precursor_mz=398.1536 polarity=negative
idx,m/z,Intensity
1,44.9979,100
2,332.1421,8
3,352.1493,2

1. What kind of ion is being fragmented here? [M+HCOO]-
2. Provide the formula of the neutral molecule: C17H21F2N3O3
3. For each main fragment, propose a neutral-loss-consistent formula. 332.1421 C17H19FN3O3-
4. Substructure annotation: amide; pyridine; piperidine
5. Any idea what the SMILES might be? O=C(NC1CC1)C1CCCN(C(=O)c2cccc(OCC(F)F)n2)C1
6. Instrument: Orbitrap ID-X
7. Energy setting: NCE 20%
